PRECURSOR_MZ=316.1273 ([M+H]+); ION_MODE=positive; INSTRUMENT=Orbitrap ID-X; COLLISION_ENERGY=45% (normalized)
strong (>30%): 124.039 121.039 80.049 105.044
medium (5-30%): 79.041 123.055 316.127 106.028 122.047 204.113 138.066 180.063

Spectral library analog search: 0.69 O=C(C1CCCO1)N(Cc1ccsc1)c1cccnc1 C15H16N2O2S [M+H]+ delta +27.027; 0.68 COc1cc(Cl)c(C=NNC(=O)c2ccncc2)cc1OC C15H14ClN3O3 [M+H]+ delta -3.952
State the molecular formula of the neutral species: C14H16F3N3O2
Fragmentation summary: 123.055 C6H7N2O+, 121.039 C6H5N2O+, 105.044 C6H5N2+, 80.049 C5H6N+, 79.041 C5H5N+
SMILES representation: CC(C)CC1=NN(C(=O)c2ccncc2)C(O)(C(F)(F)F)C1
Give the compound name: 3-isobutyl-1-isonicotinoyl-5-(trifluoromethyl)-4,5-dihydro-1H-pyrazol-5-ol
